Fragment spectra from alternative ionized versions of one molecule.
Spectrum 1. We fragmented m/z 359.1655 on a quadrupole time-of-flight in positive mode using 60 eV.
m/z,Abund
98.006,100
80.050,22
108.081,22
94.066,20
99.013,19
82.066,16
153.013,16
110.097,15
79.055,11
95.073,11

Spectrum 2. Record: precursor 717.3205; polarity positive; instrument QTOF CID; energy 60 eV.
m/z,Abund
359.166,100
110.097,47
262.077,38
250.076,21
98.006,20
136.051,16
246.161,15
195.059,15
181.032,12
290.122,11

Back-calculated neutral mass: 358.1582 from 359.1655 as [M+H]+; 358.1566 from 717.3205 as [2M+H]+.
Formula:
C17H22N6OS
What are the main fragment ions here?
from the [2M+H]+ precursor, 359.166 C17H23N6OS+, 250.076 C10H12N5OS+, 136.051 C6H6N3O+, 110.097 C7H12N+, 98.006 C4H4NS+
Putative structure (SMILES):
C=CCn1cc(C(=O)N(Cc2nccs2)C2CC23CCNCC3)nn1
